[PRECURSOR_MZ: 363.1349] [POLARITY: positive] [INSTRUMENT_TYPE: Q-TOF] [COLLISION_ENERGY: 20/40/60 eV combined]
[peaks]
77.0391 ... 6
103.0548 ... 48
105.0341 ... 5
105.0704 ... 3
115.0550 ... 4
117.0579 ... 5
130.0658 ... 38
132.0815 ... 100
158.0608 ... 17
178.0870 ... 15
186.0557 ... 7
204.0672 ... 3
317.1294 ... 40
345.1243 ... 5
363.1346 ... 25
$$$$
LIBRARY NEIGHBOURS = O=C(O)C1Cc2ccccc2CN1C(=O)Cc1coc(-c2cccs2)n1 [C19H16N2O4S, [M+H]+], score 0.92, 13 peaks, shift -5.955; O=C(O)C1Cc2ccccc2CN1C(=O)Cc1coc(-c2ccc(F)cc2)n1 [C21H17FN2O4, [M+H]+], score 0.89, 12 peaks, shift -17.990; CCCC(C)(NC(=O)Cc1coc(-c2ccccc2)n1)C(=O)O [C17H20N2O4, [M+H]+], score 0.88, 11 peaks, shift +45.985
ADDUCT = [M+H]+
CANDIDATE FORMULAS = C15H24Cl2N4O2 (0.0 ppm), C18H19FN2O5 (-0.5 ppm), C21H18N2O4 (+2.7 ppm), C18H19F5O2 (-8.0 ppm); 106 CHNOPSFCl formulas within 10 ppm
FORMULA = C21H18N2O4
FRAGMENTS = 317.1294 C20H17N2O2+; 158.0608 C10H8NO+; 132.0815 C9H10N+; 130.0658 C9H8N+; 103.0548 C8H7+
NEUTRAL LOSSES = CH2O2 (formic acid (or H2O + CO)) to 317.1294
SMILES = O=C(O)C1Cc2ccccc2CN1C(=O)Cc1coc(-c2ccccc2)n1
NAME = 2-[2-(2-phenyl-1,3-oxazol-4-yl)acetyl]-1,2,3,4-tetrahydroisoquinoline-3-carboxylic acid
